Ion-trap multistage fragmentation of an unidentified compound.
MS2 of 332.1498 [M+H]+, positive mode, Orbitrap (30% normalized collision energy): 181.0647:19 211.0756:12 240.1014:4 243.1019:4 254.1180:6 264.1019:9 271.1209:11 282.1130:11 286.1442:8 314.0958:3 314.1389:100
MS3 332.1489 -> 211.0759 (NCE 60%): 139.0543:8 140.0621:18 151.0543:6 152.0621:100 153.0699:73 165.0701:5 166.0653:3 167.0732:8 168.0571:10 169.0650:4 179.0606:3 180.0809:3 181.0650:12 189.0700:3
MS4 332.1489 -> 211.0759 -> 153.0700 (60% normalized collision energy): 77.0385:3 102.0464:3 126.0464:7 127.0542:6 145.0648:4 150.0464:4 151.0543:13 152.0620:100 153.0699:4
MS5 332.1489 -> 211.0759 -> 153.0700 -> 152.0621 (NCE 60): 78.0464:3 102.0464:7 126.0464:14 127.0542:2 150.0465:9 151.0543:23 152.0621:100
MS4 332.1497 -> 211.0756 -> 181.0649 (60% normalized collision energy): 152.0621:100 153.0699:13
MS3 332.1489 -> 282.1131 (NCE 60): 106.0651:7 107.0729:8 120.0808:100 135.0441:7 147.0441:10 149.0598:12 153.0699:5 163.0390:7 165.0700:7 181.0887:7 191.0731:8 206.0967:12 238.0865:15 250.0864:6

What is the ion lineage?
C18H22NO5+ -(C4H11NO3)-> C14H11O2+ -(C2H2O2)-> C12H9+ -(H)-> C12H8+
C18H22NO5+ -(C4H11NO3)-> C14H11O2+ -(CH2O)-> C13H9O+
C18H22NO5+ -(CH6O2)-> C17H16NO3+
{"formula": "C18H21NO5", "smiles": "COC1C=CC23c4cc5c(cc4COC2(O)CN(C)C3C1)OCO5", "name": "Tazettine", "reported_from": "Lycoris radiata, Hippeastrum puniceum, Narcissus tazetta and others"}
